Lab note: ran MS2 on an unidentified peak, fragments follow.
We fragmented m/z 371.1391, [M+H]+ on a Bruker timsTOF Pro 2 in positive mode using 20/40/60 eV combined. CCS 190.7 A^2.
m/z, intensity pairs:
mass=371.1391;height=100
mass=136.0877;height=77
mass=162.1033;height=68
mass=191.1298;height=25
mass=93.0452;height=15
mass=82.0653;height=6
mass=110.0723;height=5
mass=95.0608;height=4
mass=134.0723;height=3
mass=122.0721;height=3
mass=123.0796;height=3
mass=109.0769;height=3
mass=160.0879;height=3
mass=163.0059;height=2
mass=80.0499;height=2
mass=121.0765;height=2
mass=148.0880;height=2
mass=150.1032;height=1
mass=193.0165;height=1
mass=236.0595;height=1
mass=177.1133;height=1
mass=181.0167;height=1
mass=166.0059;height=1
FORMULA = C18H19ClN6O
SMILES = Cc1nccc(N2CCN(Cc3nc4ccc(Cl)cc4c(=O)[nH]3)CC2)n1
